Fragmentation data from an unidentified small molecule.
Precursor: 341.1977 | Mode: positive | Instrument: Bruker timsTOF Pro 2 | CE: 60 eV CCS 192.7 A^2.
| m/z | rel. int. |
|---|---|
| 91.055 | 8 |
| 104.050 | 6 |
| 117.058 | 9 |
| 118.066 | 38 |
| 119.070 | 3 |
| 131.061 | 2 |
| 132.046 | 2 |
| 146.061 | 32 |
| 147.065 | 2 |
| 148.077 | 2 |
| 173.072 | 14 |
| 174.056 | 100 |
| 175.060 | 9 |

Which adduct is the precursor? [M+H]+
Formula: C19H24N4O2
Which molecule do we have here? N-[1-(1H-imidazol-1-yl)-3,3-dimethylbutan-2-yl]-2-oxo-1,2,3,4-tetrahydroquinoline-6-carboxamide
Putative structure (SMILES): CC(C)(C)C(Cn1ccnc1)NC(=O)c1ccc2c(c1)CCC(=O)N2
